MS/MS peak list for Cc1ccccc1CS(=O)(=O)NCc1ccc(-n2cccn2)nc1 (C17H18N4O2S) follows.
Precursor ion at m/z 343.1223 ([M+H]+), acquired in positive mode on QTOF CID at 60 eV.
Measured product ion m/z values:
173.0831 54 C9H9N4+
145.0642 100
144.0563 7 C8H6N3+
119.0608 18
118.0529 19
117.0578 8
105.0706 16 C8H9+
105.0449 17 C6H5N2+
